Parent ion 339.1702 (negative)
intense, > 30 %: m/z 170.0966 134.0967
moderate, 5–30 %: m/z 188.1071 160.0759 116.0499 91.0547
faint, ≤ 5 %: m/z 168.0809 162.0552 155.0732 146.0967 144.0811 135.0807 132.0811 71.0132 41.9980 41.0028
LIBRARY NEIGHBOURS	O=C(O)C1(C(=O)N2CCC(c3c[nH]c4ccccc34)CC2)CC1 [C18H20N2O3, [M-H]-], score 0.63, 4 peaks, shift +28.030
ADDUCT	[M-H]-
FORMULA	C20H24N2O3
GROUPS	carboxylic acid, amide, secondary amine, benzene ring
SMILES	CCc1cccc(C)c1NC(=O)CC(NCc1ccccc1)C(=O)O
INSTRUMENT	Orbitrap ID-X
COLLISION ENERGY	60% (normalized)
